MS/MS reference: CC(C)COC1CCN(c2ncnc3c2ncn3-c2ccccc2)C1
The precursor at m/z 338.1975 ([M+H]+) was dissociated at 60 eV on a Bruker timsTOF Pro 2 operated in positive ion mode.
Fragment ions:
77.039 16
116.050 60
141.045 69
143.061 23
146.059 20
168.056 100
170.072 30
195.067 100
197.082 44
212.094 31
221.083 37
224.094 32
235.097 18
236.095 15
237.114 18
247.098 23
248.094 64
262.109 20
264.125 29
